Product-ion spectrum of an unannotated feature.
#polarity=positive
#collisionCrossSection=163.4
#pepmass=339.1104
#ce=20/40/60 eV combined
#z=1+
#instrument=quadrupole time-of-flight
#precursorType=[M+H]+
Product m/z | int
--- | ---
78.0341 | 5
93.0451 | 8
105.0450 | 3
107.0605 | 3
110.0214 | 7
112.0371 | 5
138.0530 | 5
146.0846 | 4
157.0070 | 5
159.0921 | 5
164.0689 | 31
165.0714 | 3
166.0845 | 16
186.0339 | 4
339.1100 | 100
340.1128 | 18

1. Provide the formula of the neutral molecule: C12H17F3N4O2S
2. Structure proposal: NS(=O)(=O)c1cccnc1NCC1CCN(CC(F)(F)F)C1
3. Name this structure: 2-({[1-(2,2,2-trifluoroethyl)pyrrolidin-3-yl]methyl}amino)pyridine-3-sulfonamide
